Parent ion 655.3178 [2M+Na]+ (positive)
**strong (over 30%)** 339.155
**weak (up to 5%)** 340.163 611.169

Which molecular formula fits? C15H20N6O2
Assign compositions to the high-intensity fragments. 339.155 C15H20N6NaO2+
RDBE: 9
Instrument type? Bruker timsTOF Pro 2
CE: 20 eV
CCS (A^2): 245.3
